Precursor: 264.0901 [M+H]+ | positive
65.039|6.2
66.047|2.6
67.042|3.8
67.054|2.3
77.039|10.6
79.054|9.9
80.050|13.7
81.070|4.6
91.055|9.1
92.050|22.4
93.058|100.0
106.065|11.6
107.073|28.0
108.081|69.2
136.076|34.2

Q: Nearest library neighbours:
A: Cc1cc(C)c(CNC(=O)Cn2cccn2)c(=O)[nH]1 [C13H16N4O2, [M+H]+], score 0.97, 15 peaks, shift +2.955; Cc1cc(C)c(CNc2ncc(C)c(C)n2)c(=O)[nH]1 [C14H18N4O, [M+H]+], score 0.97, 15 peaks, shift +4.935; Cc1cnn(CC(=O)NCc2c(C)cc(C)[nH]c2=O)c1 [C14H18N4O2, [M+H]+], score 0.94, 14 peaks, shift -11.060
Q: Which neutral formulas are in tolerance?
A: C13H14ClN3O (+1.1 ppm), C11H10FN5O2 (+3.7 ppm), C7H15F2NO7 (+4.4 ppm), C10H14FNO6 (+8.8 ppm); 23 CHNOPSFCl formulas within 10 ppm
Q: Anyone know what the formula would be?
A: C13H14ClN3O
Q: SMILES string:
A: Cc1cc(C)c(CNc2ccc(Cl)cn2)c(=O)[nH]1
Q: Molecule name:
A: 3-{[(5-chloropyridin-2-yl)amino]methyl}-4,6-dimethyl-1,2-dihydropyridin-2-one
Q: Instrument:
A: Bruker timsTOF Pro 2
Q: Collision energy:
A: 60 eV
Q: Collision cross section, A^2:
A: 156.3
